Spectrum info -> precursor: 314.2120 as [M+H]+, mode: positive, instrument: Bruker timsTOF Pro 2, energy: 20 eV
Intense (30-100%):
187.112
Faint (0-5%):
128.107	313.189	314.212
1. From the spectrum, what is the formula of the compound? C20H27NO2
2. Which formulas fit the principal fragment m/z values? 187.112 C13H15O+
3. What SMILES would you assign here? c1c2c(cc3c1OCCCC3NC1CC3OCCCC13)CCC2
4. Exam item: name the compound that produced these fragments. N-{2H,3H,4H,5H,7H,8H,9H-indeno[5,6-b]oxepin-5-yl}-2-oxabicyclo[4.2.0]octan-7-amine
